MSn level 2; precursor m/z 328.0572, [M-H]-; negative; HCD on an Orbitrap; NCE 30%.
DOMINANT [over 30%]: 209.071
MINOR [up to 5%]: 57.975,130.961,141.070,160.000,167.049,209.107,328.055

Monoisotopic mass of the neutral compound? 329.0657
Suggest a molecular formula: C16H15N3OS2
Substructures: amide, thioether, benzene ring
Proposed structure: CCSc1nnc(NC(=O)Cc2cccc3ccccc23)s1
